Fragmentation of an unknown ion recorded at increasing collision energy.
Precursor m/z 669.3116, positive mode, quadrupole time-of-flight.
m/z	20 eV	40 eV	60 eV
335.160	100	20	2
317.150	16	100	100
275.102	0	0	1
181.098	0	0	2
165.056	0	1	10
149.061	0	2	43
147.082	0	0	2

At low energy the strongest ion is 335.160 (C17H23N2O5+), but at high energy 317.150 (C17H21N2O4+) outgrows it.
Adduct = [2M+H]+
Fragments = 335.160 C17H23N2O5+; 317.150 C17H21N2O4+; 165.056 C9H9O3+; 149.061 C9H9O2+
Formula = C17H22N2O5
Smiles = C1(=O)CC(C(=O)NCc2ccc(OC)c(C(=O)O)c2)CN1C(C)C
